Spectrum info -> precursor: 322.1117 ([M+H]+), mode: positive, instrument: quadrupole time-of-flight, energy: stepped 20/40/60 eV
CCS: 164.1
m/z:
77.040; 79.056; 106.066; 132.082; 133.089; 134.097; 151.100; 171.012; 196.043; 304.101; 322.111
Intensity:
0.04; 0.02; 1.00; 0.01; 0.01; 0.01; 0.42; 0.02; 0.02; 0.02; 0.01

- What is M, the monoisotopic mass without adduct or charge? 321.1035
- Formula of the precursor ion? C16H20NO4S+
- Key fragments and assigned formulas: 151.100 C9H13NO+; 106.066 C7H8N+; 77.040 C6H5+
- The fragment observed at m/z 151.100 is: C9H13NO+
- m/z 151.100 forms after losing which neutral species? C7H7O3S
- Any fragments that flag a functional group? 77.040 = phenyl
- What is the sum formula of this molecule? C16H19NO4S
- how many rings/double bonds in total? 8
- What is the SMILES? COc1ccccc1S(=O)(=O)N(CC(C)O)c1ccccc1
